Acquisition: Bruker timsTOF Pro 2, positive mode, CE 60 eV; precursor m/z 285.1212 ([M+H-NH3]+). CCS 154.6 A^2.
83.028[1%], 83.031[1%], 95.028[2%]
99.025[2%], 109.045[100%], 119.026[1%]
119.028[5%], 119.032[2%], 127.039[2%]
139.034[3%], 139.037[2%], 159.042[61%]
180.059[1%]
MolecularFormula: C14H18F3N3O. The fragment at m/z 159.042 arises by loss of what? C6H10N2O. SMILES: NC(=O)N1CCC(NCc2ccccc2C(F)(F)F)CC1.
